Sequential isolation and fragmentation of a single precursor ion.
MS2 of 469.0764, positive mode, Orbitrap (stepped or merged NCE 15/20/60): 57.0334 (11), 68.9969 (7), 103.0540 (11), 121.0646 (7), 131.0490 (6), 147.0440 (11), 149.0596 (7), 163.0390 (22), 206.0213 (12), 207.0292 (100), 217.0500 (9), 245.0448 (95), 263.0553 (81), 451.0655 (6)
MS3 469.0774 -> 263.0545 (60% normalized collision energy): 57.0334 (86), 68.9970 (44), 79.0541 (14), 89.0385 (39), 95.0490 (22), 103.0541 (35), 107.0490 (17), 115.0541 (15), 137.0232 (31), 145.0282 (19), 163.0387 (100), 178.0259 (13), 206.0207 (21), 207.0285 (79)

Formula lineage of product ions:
C23H17O11+ -(C10H6O5)-> C13H11O6+
Note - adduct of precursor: [M+H]+. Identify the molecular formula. C23H16O11. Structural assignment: O=C(O)c1cc(=O)c2c(OCC(O)COc3cccc4oc(C(=O)O)cc(=O)c34)cccc2o1. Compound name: cromolyn.
